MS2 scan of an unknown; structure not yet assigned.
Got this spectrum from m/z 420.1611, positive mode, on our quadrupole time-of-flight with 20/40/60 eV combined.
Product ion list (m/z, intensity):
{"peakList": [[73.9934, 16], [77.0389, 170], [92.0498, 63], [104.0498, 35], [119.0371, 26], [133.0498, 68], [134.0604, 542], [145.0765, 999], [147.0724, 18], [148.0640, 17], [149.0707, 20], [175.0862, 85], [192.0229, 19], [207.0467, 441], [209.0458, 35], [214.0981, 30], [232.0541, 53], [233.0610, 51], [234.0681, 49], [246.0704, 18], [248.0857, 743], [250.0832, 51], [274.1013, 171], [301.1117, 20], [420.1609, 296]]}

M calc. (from [M+H]+): 420.1611 - 1.0073 = 419.1538 Da
With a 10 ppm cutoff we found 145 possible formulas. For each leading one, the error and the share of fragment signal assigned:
C18H22FN7O2S -0.4 ppm, 100%
C19H26N5O2PS -1.6 ppm, 100%
C18H30NO6PS +1.6 ppm, 100%
C20H26ClN5OS -2.0 ppm, 100%
C21H21N7OS +2.4 ppm, 100%
Result: C21H21N7OS (+2.4 ppm, RDBE 15). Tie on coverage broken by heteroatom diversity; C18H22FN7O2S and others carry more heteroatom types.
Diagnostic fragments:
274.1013 C14H16N3OS+, loss of C7H6N4
248.0857 C12H14N3OS+, loss of C9H8N4
234.0681 C11H12N3OS+, loss of C10H10N4
232.0541 C11H10N3OS+, loss of C10H12N4
77.0389 C6H5+, loss of C15H17N7OS; phenyl
Candidate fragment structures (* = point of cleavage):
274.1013 *C(C)Sc1nnc(-c2ccc(OC)cc2)n1CC=C
248.0857 *Sc1nnc(-c2ccc(OC)cc2)n1CC=C
234.0681 *C(C)Sc1nnc(-c2ccc(OC)cc2)n1*
77.0389 *c1ccccc1
Structure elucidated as C=CCn1c(SC(C)c2nnnn2-c2ccccc2)nnc1-c1ccc(OC)cc1; its formula is C21H21N7OS.
